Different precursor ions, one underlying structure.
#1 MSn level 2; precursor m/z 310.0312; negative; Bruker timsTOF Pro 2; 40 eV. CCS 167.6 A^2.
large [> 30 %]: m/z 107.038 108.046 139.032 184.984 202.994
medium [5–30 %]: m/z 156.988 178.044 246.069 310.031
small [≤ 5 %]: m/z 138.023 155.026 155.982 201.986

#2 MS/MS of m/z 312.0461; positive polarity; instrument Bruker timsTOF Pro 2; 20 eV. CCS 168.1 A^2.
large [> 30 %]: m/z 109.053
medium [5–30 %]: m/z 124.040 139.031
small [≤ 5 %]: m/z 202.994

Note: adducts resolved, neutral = 311.0385 from 310.0312 as [M-H]-, 311.0388 from 312.0461 as [M+H]+.
{"formula": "C14H14ClNO3S", "fragments": "from the [M-H]- precursor, 202.994 C8H8ClO2S-, 184.984 C8H6ClOS-, 139.032 C8H8Cl-, 108.046 C6H6NO-, 107.038 C6H5NO-", "smiles": "Cc1cc(S(=O)(=O)Nc2cccc(O)c2)c(C)cc1Cl"}
